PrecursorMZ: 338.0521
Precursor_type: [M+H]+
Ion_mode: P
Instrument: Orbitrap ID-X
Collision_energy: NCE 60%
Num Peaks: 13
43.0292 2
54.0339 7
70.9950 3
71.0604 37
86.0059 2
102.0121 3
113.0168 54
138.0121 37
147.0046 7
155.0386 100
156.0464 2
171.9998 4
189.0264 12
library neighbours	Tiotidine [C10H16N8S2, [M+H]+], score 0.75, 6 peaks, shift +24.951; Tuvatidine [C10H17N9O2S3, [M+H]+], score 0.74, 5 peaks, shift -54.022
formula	C8H15N7O2S3
class	Organoheterocyclic compounds > Azoles > Thiazoles
groups	sulfonamide; guanidine; thioether; thiazole
smiles	O=S(N)(=O)N=C(N)CCSCc1csc(N=C(N)N)n1
name	famotidine
